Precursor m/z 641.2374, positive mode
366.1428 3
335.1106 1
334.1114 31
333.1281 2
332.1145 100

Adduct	[2M+Na]+
Formula	C15H20ClN3O2
Precursor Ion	C30H40Cl2N6NaO4+
Instrument	Bruker timsTOF Pro 2
Collision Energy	20/40/60 eV combined
Ccs	252.8
